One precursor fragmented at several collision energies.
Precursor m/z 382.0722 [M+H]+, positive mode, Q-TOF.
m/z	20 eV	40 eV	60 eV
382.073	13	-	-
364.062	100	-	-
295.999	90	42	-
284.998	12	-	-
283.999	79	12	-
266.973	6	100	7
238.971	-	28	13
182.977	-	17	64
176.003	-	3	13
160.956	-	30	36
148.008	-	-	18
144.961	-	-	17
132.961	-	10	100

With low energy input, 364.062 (C17H16Cl2N3O2+) is the prominent product ion; with high energy input, 132.961 (C5H3Cl2+) is.
Base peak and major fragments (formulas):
364.062 C17H16Cl2N3O2+, 295.999 C12H8Cl2N3O2+, 283.999 C11H8Cl2N3O2+, 266.973 C11H5Cl2N2O2+, 160.956 C6H3Cl2O+, 144.961 C6H3Cl2+, 132.961 C5H3Cl2+
What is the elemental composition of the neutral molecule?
C17H17Cl2N3O3
Give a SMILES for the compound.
CC1(O)CCN(C(=O)c2ccc(Oc3cccc(Cl)c3Cl)nn2)CC1
